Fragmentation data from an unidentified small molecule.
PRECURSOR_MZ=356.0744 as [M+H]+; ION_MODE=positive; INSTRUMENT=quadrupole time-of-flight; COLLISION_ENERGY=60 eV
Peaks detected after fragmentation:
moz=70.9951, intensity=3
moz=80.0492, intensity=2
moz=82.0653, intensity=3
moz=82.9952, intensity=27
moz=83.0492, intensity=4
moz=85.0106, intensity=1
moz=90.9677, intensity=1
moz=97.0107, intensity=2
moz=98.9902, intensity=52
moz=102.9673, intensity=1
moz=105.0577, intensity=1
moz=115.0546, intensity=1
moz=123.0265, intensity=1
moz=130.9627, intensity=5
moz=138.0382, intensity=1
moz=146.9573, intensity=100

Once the [M+H]+ adduct is accounted for, M = 356.0744 - 1.0073 = 355.0671 Da.
Considering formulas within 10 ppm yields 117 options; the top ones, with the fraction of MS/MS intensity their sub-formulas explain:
C11H18FN3O5S2 -0.2 ppm, 99%
C12H22NO5PS2 -1.6 ppm, 99%
C10H16F2N5O3PS -2.3 ppm, 100%
C11H16ClF2N5O2S -2.8 ppm, 100%
C14H17N3O4S2 +3.0 ppm, 100%
Rather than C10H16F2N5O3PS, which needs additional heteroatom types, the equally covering C14H17N3O4S2 is selected (+3.0 ppm, RDBE 8).
Key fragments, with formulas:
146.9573 C4H3O2S2+, loss of C10H15N3O2
130.9627 C4H3OS2+, loss of C10H15N3O3
83.0492 C5H7O+, loss of C9H11N3O3S2
82.9952 C4H3S+, loss of C10H15N3O4S
82.0653 C5H8N+, loss of C9H10N2O4S2
Explained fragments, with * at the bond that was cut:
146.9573 *S(=O)(=O)c1cccs1
83.0492 *CC1CCC(*)O1
82.9952 *c1cccs1
Result: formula C14H17N3O4S2, SMILES O=S(=O)(NCC1CCC(c2nc(C3CC3)no2)O1)c1cccs1
